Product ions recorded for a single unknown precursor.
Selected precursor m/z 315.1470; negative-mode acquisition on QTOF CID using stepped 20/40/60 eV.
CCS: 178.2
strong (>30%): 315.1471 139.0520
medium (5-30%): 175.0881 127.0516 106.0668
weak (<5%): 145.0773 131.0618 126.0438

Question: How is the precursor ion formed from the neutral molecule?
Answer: [M-H]-
Question: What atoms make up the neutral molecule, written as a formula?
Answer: C16H20N4O3
Question: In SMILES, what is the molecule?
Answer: C1(=O)N(CC)C(=O)C2CN(C(=O)c3cc[nH]c3C3CC3)CCN12
